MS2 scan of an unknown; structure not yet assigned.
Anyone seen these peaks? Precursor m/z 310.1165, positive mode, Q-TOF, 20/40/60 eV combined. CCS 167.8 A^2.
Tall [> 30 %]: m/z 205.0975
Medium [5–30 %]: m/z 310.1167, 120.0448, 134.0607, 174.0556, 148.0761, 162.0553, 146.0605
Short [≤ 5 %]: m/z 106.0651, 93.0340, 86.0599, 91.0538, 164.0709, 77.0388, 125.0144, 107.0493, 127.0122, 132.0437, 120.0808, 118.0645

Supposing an [M+Na]+ ion, M works out to 310.1165 - 22.9892 = 287.1273 Da.
Mass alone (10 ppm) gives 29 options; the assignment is C15H17N3O3, error +1.0 ppm, RDBE 9.
Formulas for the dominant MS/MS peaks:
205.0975 C11H13N2O2+, loss of C4H4NNaO
174.0556 C10H8NO2+, loss of C5H9N2NaO
148.0761 C9H10NO+, loss of C6H7N2NaO2
134.0607 C8H8NO+, loss of C7H9N2NaO2
120.0448 C7H6NO+, loss of C8H11N2NaO2
The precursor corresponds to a C15H17N3O3 species with structure CNC(=O)C1CN(Cc2cc(C)on2)c2ccccc2O1.
